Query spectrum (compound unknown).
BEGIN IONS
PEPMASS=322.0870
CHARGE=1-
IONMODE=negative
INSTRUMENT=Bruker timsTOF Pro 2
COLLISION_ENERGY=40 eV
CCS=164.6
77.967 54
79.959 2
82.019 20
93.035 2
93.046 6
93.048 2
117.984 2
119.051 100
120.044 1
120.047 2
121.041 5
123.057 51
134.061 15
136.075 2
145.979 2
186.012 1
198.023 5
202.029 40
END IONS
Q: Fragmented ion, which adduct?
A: [M-H]-
Q: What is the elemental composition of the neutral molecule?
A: C14H17N3O4S
Q: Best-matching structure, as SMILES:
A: CC(NS(=O)(=O)c1cnn2c1OCCC2)c1cccc(O)c1
Q: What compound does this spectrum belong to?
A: N-[(1R)-1-(3-hydroxyphenyl)ethyl]-5H,6H,7H-pyrazolo[3,2-b][1,3]oxazine-3-sulfonamide
